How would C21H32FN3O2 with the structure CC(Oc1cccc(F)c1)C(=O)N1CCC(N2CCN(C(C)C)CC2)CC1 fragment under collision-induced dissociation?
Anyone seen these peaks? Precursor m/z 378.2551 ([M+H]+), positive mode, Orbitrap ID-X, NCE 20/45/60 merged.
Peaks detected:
strong (>30%): 378.2556 139.0554 84.0806
medium (5-30%): 131.0853 129.1385 56.0494 87.0915 91.0540 111.0605 83.0728 82.0650 55.0541
